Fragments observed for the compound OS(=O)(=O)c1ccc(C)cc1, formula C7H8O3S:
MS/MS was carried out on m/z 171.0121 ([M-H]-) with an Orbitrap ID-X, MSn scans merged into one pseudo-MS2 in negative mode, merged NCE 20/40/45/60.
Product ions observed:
79.9567 = 69;
92.0265 = 2;
106.0421 = 4;
107.0499 = 76;
123.0449 = 2;
171.0115 = 100
